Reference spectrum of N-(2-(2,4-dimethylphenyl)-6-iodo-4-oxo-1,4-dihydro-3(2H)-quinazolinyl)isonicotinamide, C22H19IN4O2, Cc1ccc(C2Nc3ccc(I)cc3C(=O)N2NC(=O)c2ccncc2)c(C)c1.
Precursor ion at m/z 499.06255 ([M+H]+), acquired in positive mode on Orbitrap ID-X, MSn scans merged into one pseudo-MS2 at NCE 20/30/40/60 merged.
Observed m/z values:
strong, above 30% of base peak at m/z 63.02282	64.03065	91.04152	217.94612	245.94096	362.00303.
medium, 5-30% at m/z 52.01812	119.03642	165.06982	190.93505	206.09638	207.10418	234.09133	235.09913	254.12871	499.06119.
